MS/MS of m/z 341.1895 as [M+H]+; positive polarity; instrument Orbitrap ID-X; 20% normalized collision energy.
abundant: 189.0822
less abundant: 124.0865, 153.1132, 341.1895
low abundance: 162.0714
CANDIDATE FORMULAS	C10H28N8OS2 (-1.5 ppm), C18H21FN6 (+3.1 ppm), C15H33O4PS (-4.4 ppm), C22H25FO2 (-4.8 ppm); 20 CHNOPSFCl formulas within 5 ppm
FORMULA	C18H21FN6
SMILES	CCn1nc(C)c(CN2CCc3[nH]cnc3C2c2ccc(F)cc2)n1
